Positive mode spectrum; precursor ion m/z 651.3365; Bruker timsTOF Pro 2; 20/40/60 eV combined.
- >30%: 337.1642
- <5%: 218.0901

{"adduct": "[2M+Na]+", "formula": "C17H22N4O2", "fragments": "337.1642 C17H22N4NaO2+", "smiles": "Cc1cccnc1CCNC(=O)C1CCCOC1c1ncc[nH]1"}
